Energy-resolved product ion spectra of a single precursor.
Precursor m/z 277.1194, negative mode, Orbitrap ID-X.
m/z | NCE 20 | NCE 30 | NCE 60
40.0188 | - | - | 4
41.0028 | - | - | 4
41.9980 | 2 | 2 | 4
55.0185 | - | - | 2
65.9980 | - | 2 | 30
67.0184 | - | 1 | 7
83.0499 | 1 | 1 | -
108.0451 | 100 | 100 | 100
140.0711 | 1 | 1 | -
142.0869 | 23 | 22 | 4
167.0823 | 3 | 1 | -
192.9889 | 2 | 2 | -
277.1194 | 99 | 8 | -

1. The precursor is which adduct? [M-H]-
2. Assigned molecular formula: C14H18N2O4
3. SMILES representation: O=C(O)CC1CCN(C(=O)c2cc(C3CC3)on2)CC1
